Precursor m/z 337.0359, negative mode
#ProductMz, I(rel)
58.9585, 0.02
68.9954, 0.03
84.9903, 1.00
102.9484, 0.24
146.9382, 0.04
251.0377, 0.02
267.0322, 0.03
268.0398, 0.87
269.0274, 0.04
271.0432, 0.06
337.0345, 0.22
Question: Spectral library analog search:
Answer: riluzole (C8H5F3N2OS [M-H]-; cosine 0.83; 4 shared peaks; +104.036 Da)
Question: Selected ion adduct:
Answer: [M-H]-
Question: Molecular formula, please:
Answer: C16H10ClF3N2O
Question: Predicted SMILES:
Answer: c1cc(Nc2ccc3cccc(Cl)c3n2)ccc1OC(F)(F)F
Question: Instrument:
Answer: Orbitrap ID-X
Question: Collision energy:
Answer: NCE 45
